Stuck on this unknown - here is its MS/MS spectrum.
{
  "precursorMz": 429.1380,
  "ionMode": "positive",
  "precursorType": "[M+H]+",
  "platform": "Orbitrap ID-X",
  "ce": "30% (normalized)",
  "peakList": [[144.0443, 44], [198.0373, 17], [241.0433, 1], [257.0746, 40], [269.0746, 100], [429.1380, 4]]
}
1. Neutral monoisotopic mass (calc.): 428.1307
2. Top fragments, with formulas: 269.0746 C15H13N2OS+, 257.0746 C14H13N2OS+, 144.0443 C9H6NO+
3. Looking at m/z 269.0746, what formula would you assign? C15H13N2OS+
4. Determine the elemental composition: C24H20N4O2S
5. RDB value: 17
6. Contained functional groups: amide; lactam; benzene ring; pyridine; indole
7. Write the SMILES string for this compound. CCN1C(=O)c2cccnc2Sc2cc(CNC(=O)c3cccc4[nH]ccc34)ccc21
8. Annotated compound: N-[(6-ETHYL-5-OXO-5,6-DIHYDROPYRIDO[2,3-B][1,5]BENZOTHIAZEPIN-9-YL)METHYL]-1H-INDOLE-4-CARBOXAMIDE
